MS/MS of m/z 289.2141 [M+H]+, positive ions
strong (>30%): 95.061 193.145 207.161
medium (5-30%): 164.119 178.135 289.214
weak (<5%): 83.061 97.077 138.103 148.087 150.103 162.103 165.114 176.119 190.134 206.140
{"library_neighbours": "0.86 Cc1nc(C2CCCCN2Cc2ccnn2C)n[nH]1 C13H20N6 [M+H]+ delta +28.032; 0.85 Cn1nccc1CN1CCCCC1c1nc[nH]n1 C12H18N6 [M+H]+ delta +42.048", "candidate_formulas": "C17H27F3 (+1.2 ppm), C12H25FN6O (-2.0 ppm), C15H24N6 (+2.0 ppm), C14H28N2O4 (+6.6 ppm), C19H28O2 (-7.3 ppm); 7 CHNOPSFCl formulas within 10 ppm", "formula": "C15H24N6", "precursor_ion": "C15H25N6+", "fragments": "207.161 C11H19N4+; 193.145 C10H17N4+; 178.135 C10H16N3+; 164.119 C9H14N3+; 95.061 C5H7N2+", "smiles": "CC(C)c1nc(C2CCCCN2Cc2cncn2C)n[nH]1", "instrument": "Bruker timsTOF Pro 2", "collision_energy": "20/40/60 eV combined", "ccs": "172.8"}
